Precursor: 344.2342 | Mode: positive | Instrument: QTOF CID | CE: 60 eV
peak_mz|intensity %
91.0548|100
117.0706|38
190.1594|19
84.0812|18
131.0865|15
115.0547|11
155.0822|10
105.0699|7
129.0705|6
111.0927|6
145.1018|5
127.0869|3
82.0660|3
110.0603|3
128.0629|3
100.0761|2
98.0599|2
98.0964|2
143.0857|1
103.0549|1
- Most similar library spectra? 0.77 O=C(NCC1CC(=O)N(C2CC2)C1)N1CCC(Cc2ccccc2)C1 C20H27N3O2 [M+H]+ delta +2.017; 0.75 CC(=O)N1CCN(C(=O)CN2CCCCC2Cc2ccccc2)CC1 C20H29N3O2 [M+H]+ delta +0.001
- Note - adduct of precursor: [M+H]+
- What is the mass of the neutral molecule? 343.2260
- What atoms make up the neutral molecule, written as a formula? C20H29N3O2
- For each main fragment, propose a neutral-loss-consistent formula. 190.1594 C13H20N+; 131.0865 C10H11+; 117.0706 C9H9+; 91.0548 C7H7+; 84.0812 C5H10N+
- Product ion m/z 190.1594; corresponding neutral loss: C7H10N2O2
- Detected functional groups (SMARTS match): lactam; urea; benzene ring; piperidine
- SMILES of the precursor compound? C1CCCNC(=O)C1NC(=O)N1CCC(CCc2ccccc2)CC1
- Which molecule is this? N-(2-oxoazepan-3-yl)-4-(2-phenylethyl)piperidine-1-carboxamide
